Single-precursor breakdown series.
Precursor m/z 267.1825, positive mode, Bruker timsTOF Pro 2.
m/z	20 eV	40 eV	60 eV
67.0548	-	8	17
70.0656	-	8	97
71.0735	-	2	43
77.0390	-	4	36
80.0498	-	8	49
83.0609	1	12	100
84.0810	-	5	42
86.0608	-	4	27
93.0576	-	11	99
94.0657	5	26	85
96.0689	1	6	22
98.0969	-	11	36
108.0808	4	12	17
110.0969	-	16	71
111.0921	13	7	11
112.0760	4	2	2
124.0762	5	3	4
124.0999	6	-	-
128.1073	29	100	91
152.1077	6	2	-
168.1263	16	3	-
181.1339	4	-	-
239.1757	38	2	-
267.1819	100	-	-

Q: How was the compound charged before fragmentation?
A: [M+H]+
Q: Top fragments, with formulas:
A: 128.1073 C7H14NO+; 110.0969 C7H12N+; 108.0808 C7H10N+; 98.0969 C6H12N+; 94.0657 C6H8N+; 93.0576 C6H7N+; 86.0608 C4H8NO+; 84.0810 C5H10N+
Q: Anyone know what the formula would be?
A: C13H22N4O2
Q: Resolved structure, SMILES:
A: CC1CN(Cc2cn(C3CCOC3)nn2)CC(C)O1
Q: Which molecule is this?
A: (2R,6S)-2,6-dimethyl-4-({1-[(3R)-oxolan-3-yl]-1H-1,2,3-triazol-4-yl}methyl)morpholine
